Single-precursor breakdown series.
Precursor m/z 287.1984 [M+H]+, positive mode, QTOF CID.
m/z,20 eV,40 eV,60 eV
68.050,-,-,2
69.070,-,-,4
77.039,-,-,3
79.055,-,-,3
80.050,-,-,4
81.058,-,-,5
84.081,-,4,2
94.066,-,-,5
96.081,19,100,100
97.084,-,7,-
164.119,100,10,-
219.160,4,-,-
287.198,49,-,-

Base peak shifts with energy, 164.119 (C9H14N3+) first, then 96.081 (C6H10N+) at the top of the ramp.
Q: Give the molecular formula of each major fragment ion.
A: 164.119 C9H14N3+, 96.081 C6H10N+
Q: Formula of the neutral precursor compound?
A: C15H22N6
Q: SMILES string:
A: Cn1c(CN2CCCC2Cn2cccn2)nnc1C1CC1
